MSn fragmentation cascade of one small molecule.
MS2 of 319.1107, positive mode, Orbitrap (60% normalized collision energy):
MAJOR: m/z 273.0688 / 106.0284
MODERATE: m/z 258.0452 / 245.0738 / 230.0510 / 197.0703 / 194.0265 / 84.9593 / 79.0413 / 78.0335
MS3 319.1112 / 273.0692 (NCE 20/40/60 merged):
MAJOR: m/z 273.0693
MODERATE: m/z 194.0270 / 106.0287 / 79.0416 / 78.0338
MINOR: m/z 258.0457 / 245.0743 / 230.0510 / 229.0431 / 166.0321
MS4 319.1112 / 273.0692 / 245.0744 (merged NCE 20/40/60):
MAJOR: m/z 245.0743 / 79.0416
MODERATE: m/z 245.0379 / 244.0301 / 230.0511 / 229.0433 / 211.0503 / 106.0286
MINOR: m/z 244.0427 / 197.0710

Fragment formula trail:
C16H19N2O3S+, minus C2H6O gives C14H13N2O2S+, minus CO gives C13H13N2OS+
- Which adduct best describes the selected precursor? [M+H]+
- Formula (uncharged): C16H18N2O3S
- Connectivity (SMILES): CCOC(=O)c1c(NC(=O)c2cccnc2)sc(C)c1CC
- What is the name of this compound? GNF-Pf-1575
